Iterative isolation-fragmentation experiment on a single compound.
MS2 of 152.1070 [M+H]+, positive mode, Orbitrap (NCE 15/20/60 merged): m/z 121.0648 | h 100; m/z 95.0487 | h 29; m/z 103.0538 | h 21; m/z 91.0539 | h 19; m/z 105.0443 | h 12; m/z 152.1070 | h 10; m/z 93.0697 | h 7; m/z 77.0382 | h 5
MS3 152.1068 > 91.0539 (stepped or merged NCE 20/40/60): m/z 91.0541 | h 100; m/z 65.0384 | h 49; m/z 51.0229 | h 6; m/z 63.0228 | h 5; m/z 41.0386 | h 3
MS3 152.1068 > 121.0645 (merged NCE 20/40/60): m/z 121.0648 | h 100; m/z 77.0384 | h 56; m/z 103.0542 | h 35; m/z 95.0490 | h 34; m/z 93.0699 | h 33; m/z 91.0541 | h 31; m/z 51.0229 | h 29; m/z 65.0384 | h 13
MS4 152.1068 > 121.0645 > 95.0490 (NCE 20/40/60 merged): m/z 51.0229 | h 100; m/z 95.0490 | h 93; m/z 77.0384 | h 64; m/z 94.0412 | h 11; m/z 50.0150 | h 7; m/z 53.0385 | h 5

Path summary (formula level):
C9H14NO+ -(C2H7NO)-> C7H7+
C9H14NO+ -(CH5N)-> C8H9O+ -(C2H2)-> C6H7O+
Question: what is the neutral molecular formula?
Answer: C9H13NO
Question: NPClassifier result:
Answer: Alkaloids / Tyrosine alkaloids
Question: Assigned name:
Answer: N-Methyltyramine
Question: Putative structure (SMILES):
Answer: C(Cc1ccc(O)cc1)NC
Question: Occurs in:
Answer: Hordeum vulgare, Vachellia rigidula, among others
